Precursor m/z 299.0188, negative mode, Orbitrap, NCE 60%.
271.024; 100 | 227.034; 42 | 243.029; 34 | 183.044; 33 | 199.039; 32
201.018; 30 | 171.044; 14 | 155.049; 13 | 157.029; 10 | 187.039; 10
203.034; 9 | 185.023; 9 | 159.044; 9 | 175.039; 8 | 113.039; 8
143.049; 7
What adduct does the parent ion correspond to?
[M-H]-
Neutral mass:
300.0270
Possible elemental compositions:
C14H3F3N4O (+0.6 ppm), C15H8O7 (-3.1 ppm), C11H4F4N4O2 (-3.2 ppm), C8H13FN2O5S2 (+3.6 ppm); 35 CHNOPSFCl formulas within 5 ppm
What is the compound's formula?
C15H8O7
Parent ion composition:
C15H7O7-
Major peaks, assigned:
271.024 C14H7O6-
Chemotaxonomic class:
Isoflavonoids
Assign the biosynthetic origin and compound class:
Shikimates and Phenylpropanoids / Isoflavonoids
Write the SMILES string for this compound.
O=c1oc2cc(O)cc(O)c2c2oc3cc(O)c(O)cc3c12
Name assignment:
Demethylwedelolactone
